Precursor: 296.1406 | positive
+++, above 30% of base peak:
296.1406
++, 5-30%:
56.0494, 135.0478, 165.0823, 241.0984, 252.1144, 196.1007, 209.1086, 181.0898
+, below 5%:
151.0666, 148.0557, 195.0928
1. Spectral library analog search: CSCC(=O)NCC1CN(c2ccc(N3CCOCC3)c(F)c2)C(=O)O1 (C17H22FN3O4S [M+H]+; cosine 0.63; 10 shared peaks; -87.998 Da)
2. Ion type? [M+H]+
3. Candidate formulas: C14H18FN3O3 (+0.4 ppm), C15H22NO3P (-1.4 ppm), C10H17N9S (+1.9 ppm), C16H22ClNO2 (-2.0 ppm), C17H17N3O2 (+4.2 ppm); 12 CHNOPSFCl formulas within 5 ppm
4. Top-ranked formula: C14H18FN3O3
5. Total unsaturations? 7
6. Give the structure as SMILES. NCC1CN(c2ccc(N3CCOCC3)c(F)c2)C(=O)O1
7. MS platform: Orbitrap ID-X
8. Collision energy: stepped or merged NCE 20/45/60
